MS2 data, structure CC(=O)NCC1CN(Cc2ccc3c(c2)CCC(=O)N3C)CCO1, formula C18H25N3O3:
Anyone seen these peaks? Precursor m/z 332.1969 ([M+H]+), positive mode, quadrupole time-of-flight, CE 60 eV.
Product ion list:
High (>30%): [146.097 [C10H12N+]; 174.092 [C11H12NO+]]
Mid (5-30%): [130.066 [C9H8N+]; 131.073 [C9H9N+]; 144.081 [C10H10N+]; 145.089 [C10H11N+]]
Low (<5%): [132.081 [C9H10N+]]
